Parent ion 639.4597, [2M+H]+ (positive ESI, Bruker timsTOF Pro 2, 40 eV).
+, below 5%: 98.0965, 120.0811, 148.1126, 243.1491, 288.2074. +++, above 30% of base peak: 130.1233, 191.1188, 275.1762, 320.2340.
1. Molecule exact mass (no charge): 319.2260
2. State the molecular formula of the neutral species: C18H29N3O2
3. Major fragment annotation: 320.2340 C18H30N3O2+; 275.1762 C16H23N2O2+; 191.1188 C11H15N2O+
4. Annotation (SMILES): COC1CCCCC1NC(=O)NCc1ccc(CN(C)C)cc1
